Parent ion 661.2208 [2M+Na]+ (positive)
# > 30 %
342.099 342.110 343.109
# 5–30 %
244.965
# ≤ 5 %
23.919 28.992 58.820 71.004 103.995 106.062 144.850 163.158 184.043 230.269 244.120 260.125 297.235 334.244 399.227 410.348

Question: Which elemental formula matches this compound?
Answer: C16H18FN3OS
Question: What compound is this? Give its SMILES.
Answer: CC1CCN(C(=O)c2csc(CN)n2)C1c1cccc(F)c1
Question: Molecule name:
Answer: 1-{4-[2-(3-fluorophenyl)-3-methylpyrrolidine-1-carbonyl]-1,3-thiazol-2-yl}methanamine
Question: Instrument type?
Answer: Bruker timsTOF Pro 2
Question: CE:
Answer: 60 eV
Question: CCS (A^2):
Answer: 229.3
